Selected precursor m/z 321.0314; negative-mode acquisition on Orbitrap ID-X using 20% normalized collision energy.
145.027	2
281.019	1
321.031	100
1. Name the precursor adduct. [M-H]-
2. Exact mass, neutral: 322.0388
3. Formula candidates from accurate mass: C8H17F2N2O3PS2 (+0.2 ppm), C15H9F3N2OS (-0.3 ppm), C17H7FN2O4 (-1.0 ppm), C14H20Cl2S2 (+1.0 ppm); 54 CHNOPSFCl formulas within 5 ppm
4. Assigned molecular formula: C15H9F3N2OS
5. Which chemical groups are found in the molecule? amide, benzene ring, thiazole, trifluoromethyl
6. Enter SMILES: c1(NC(=O)c2ccccc2C(F)(F)F)nc2ccccc2s1
